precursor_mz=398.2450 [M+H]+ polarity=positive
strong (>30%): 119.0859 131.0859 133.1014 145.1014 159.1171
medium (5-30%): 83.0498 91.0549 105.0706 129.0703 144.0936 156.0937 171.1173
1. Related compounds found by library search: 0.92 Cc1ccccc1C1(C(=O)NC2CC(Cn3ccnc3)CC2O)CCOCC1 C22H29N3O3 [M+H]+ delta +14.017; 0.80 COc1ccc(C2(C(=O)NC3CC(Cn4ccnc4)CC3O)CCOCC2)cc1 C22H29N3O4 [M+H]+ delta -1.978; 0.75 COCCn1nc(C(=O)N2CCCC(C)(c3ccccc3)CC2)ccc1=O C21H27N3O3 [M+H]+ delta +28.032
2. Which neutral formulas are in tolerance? C14H33FN7O3P (+2.7 ppm), C23H31N3O3 (+3.0 ppm), C15H36ClN7OS (-3.4 ppm); 47 CHNOPSFCl formulas within 10 ppm
3. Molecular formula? C23H31N3O3
4. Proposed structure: C1(Cn2ccnc2)CC(O)C(NC(=O)C2(c3ccc(C)c(C)c3)CCOCC2)C1
5. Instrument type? Bruker timsTOF Pro 2
6. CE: 60 eV
7. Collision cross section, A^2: 208.8
